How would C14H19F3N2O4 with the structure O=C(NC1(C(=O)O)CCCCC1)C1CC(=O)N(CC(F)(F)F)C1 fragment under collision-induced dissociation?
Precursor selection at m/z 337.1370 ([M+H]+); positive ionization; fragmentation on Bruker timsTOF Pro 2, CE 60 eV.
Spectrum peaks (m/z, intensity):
strong (>30%): 98.0971 [C6H12N+]
medium (5-30%): 79.0548 [C6H7+] 81.0698 [C6H9+] 96.0443 [C5H6NO+] 110.0219 [C3H3F3N+] 112.0372 [C3H5F3N+] 138.0535 [C5H7F3N+] 146.0411 [C6H6F2NO+] 166.0483 [C6H7F3NO+]
weak (<5%): 83.0102 [C2H2F3+] 91.0348 92.0319 [C3H4F2N+] 98.0403 118.0469 [C5H6F2N+]
Ion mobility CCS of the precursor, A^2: 165.8
